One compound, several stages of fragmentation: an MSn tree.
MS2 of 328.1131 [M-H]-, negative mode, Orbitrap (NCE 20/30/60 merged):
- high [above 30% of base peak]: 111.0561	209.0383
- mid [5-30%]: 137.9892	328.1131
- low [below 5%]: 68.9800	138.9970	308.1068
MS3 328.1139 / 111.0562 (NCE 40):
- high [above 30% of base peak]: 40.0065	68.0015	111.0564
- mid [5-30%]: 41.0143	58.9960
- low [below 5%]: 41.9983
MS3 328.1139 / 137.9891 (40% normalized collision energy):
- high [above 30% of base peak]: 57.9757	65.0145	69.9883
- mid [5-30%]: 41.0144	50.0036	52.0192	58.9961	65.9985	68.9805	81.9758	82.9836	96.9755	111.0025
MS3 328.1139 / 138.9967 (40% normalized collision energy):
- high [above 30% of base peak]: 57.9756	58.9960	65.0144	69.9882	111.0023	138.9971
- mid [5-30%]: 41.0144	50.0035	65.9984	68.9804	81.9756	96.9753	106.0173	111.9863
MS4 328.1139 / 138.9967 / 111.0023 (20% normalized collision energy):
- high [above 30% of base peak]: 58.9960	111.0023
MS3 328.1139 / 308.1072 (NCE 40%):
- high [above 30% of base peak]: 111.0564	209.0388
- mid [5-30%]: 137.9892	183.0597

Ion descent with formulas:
C14H19FN3O3S-, minus C9H17FNO2 gives C5H2N2OS-
C14H19FN3O3S-, minus C9H16FNO2 gives C5H3N2OS-, minus CO gives C4H3N2S-
C14H19FN3O3S-, minus FH gives C14H18N3O3S-
{"formula": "C14H20FN3O3S", "smiles": "CC(C)C(=O)Nc1nc(CC(=O)N2CC(F)CC2CO)cs1"}
